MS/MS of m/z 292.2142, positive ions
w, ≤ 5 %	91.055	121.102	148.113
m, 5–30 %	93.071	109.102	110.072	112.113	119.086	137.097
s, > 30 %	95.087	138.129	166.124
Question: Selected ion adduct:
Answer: [M+H]+
Question: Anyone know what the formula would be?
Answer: C15H25N5O
Question: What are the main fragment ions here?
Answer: 166.124 C10H16NO+, 138.129 C9H16N+, 95.087 C7H11+
Question: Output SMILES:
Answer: CCn1ncc(CNC(=O)C2CNCC23CCCCC3)n1
Question: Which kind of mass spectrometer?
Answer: Bruker timsTOF Pro 2
Question: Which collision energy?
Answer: 40 eV
Question: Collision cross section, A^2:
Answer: 175.5
